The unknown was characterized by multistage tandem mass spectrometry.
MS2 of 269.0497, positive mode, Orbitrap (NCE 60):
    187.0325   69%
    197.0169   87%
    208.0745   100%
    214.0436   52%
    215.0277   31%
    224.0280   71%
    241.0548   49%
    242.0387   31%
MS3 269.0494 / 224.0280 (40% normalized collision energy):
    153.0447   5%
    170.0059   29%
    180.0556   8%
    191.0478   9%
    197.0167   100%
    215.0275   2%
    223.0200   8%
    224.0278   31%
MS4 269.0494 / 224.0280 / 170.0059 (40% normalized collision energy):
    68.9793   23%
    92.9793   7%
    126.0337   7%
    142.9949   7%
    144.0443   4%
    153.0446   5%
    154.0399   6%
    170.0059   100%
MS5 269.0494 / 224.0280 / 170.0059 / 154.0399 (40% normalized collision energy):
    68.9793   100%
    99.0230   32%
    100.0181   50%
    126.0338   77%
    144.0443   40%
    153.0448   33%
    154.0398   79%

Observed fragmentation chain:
C13H9N4OS+, minus CH3NO gives C12H6N3S+, minus C2H2N2 gives C10H4NS+
Adduct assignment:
[M+H]+
Anyone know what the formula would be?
C13H8N4OS
What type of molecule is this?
Organoheterocyclic compounds > Benzothiazoles
SMILES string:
O=C1Nc2ccc3ncsc3c2C1=Cc1cnc[nH]1
